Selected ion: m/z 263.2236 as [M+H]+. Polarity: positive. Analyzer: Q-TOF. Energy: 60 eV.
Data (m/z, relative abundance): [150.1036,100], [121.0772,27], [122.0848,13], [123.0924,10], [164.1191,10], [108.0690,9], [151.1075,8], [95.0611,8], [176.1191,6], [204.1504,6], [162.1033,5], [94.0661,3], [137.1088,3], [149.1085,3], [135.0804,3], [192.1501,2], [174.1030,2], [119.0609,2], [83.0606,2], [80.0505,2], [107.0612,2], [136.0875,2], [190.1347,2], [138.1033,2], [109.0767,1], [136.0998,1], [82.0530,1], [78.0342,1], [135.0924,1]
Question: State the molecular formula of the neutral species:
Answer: C15H26N4
Question: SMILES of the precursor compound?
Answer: c1(N2CCC(NC(C)C)CC2)cc(C)nc(CC)n1
